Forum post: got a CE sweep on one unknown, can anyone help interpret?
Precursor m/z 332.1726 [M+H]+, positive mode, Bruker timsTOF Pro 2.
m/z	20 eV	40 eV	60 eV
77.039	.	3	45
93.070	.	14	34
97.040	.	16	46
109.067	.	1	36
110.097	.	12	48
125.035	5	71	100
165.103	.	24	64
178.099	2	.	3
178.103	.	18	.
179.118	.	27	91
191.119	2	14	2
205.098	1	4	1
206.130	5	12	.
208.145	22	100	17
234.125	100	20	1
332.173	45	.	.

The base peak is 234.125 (C12H16N3O2+) when the collision energy is low and 125.035 (C5H5N2O2+) when it is high.
1. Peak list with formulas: 234.125 C12H16N3O2+; 208.145 C11H18N3O+; 206.130 C11H16N3O+; 191.119 C11H15N2O+; 179.118 C10H15N2O+; 165.103 C9H13N2O+; 125.035 C5H5N2O2+; 110.097 C7H12N+
2. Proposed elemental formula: C16H21N5O3
3. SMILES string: c1(=O)[nH]cc(C(=O)N2CC3CCCC3(c3nnc(CC)o3)C2)n1C
